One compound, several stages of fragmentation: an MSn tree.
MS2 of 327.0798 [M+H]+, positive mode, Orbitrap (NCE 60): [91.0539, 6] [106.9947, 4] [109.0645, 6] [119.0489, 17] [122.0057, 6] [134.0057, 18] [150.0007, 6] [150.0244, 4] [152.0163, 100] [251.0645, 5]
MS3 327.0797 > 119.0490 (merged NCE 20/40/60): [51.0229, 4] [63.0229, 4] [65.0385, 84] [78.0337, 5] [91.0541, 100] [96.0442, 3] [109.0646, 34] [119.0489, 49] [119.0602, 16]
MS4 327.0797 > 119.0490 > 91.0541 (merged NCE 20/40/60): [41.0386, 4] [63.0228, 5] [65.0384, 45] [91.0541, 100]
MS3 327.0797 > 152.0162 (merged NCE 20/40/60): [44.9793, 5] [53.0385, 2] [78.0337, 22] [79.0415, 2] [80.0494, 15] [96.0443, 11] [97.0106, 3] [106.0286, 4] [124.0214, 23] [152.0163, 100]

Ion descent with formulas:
C17H15N2O3S+ -(C9H8N2O2S)-> C8H7O+ -(CO)-> C7H7+
C17H15N2O3S+ -(C10H9NO2)-> C7H6NOS+
Formula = C17H14N2O3S
Name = METHYL 3-(3-METHYLBENZAMIDO)THIENO[2,3-B]PYRIDINE-2-CARBOXYLATE
Smiles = COC(=O)c1sc2ncccc2c1NC(=O)c1cccc(C)c1
